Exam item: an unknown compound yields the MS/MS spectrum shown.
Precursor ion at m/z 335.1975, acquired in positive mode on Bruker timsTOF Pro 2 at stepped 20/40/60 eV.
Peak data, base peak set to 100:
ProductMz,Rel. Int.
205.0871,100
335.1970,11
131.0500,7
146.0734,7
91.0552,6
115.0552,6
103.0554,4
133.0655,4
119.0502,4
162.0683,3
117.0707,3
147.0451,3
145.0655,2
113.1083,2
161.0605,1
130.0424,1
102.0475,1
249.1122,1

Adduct [M+H]+ -> M = 335.1975 - 1.0073 = 334.1902 Da
Mass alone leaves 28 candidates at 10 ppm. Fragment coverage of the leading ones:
C18H26N2O4 +2.9 ppm, 100%
C11H23FN8O3 +7.5 ppm, 78%
C13H24F2N6O2 -8.0 ppm, 79%
C14H28FN4O2P -9.5 ppm, 81%
Best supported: C18H26N2O4, mass error +2.9 ppm, RDBE 7.
Peak-by-peak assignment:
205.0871 C12H13O3+, loss of C6H14N2O
146.0734 C10H10O+, loss of C8H17N2O3
131.0500 C9H7O+, loss of C9H20N2O3
115.0552 C9H7+, loss of C9H20N2O4
91.0552 C7H7+, loss of C11H20N2O4; benzyl/tropylium
Annotation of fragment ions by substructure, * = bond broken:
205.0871 *C(=O)c1cc(CC=C)c(OC)c(OC)c1
The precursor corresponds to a C18H26N2O4 species with structure C=CCc1cc(C(=O)N2CCN(CCO)CC2)cc(OC)c1OC.
